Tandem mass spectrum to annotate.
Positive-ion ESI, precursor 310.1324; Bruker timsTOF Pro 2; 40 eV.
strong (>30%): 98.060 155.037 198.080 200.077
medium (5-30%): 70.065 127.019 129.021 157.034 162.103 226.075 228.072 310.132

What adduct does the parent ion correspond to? [M+H]+
Neutral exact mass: 309.1244
Determine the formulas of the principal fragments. 226.075 C10H13ClN3O+; 198.080 C9H13ClN3+; 162.103 C9H12N3+; 155.037 C7H8ClN2+; 129.021 C5H6ClN2+; 98.060 C5H8NO+; 70.065 C4H8N+
Which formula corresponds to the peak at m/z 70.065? C4H8N+
What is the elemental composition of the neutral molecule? C15H20ClN3O2
Index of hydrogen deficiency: 7
Write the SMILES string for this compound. O=C(N1CCN(c2ccncc2Cl)CC1)C1(O)CCCC1
Molecule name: 1-[4-(3-chloropyridin-4-yl)piperazine-1-carbonyl]cyclopentan-1-ol
